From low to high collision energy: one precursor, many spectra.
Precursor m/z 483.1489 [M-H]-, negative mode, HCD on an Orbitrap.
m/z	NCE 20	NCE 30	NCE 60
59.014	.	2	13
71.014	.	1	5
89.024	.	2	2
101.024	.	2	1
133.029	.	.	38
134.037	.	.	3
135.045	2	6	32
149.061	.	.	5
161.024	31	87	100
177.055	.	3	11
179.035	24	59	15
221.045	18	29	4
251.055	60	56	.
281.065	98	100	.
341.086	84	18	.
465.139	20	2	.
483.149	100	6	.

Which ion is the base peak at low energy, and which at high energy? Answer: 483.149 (C22H27O12-) and 161.024 (C9H5O3-), respectively.
- Annotate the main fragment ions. 465.139 C22H25O11-; 341.086 C15H17O9-; 281.065 C13H13O7-; 251.055 C12H11O6-; 221.045 C11H9O5-; 179.035 C9H7O4-; 177.055 C10H9O3-; 161.024 C9H5O3-
- Deduce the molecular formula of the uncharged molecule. C22H28O12
- Any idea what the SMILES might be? C1(O)(C(C)COC2OC(COC(=O)C=Cc3ccc(O)c(O)c3)C(O)C(O)C2O)COC(=O)C1
